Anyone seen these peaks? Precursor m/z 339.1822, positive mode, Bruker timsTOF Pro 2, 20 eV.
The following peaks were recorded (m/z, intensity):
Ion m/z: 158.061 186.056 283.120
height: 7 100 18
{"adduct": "[M+H]+", "candidate_formulas": "C19H22N4O2 (+1.9 ppm), C14H23ClN8 (+4.4 ppm), C18H26O6 (+5.9 ppm), C12H19FN10O (+6.5 ppm), C14H20F2N8 (-8.8 ppm); 39 CHNOPSFCl formulas within 10 ppm", "formula": "C19H22N4O2", "smiles": "Cc1cc(NC(=O)COc2cccc3cccnc23)n(C(C)(C)C)n1"}
